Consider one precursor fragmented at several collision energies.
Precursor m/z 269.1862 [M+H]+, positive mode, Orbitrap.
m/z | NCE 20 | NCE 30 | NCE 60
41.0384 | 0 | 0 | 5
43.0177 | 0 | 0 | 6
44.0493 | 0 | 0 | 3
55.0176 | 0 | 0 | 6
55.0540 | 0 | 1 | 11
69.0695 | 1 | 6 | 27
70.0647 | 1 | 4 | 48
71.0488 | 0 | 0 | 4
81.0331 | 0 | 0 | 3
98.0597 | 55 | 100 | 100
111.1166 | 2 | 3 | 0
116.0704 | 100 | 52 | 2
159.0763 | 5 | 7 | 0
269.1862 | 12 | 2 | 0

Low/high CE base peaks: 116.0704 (C5H10NO2+) / 98.0597 (C5H8NO+).
Formula: C14H24N2O3
Smiles: C1CCCCC1C(C)NC(=O)NC1CC(C(=O)O)C1
